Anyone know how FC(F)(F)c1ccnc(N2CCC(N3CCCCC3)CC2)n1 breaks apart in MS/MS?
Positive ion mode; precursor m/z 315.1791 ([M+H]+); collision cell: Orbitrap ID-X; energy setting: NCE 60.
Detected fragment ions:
HIGH [> 30 %]: [176.0430, 202.0587, 230.0900]
MID [5–30 %]: [55.0542, 67.0541, 164.0430]
LOW [≤ 5 %]: [86.0963, 98.0963, 165.0271, 174.0475, 188.0429, 192.0378]
